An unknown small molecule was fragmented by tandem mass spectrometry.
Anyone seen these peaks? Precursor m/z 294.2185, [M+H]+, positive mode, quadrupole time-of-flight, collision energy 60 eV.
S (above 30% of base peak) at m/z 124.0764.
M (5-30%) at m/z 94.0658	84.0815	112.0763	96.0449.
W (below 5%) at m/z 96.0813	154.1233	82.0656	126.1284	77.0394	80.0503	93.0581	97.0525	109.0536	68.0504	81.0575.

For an [M+H]+ ion, the uncharged species has mass 294.2185 - 1.0073 = 293.2112 Da.
Only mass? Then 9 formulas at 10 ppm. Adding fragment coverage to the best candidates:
C9H27N9S +0.7 ppm, 13%
C16H27N3O2 +3.1 ppm, 97%
C9H24FN9O +8.3 ppm, 20%
C11H25F2N7 -9.3 ppm, 13%
In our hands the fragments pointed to C16H27N3O2: +3.1 ppm, RDBE 5.
Fragment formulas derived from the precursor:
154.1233 C9H16NO+, loss of C7H12N2O
124.0764 C7H10NO+, loss of C9H18N2O
112.0763 C6H10NO+, loss of C10H18N2O
96.0813 C6H10N+, loss of C10H18N2O2
96.0449 C5H6NO+, loss of C11H22N2O
94.0658 C6H8N+, loss of C10H20N2O2
84.0815 C5H10N+, loss of C11H18N2O2; tetrahydropyridinium (piperidine type)
Cleaved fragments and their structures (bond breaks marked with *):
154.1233 *C(=O)C1CCN(C(C)C)CC1
124.0764 *Cc1oc(CC)nc1C
112.0763 *c1oc(CC)nc1C
Correct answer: C(NC(=O)C1CCN(C(C)C)CC1)c1oc(CC)nc1C with formula C16H27N3O2
